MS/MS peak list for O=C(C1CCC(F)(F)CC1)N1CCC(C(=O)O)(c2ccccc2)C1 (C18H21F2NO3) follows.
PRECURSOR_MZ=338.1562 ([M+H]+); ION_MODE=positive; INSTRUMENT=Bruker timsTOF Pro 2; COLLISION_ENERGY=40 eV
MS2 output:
77.039 3
79.055 7 C6H7+
99.061 49 C6H8F+
119.067 2 C6H9F2+
144.082 3 C7H11FNO+
146.097 100
192.103 22
272.145 9 C17H19FNO+
318.151 5 C18H21FNO3+
CCS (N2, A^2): 179.4
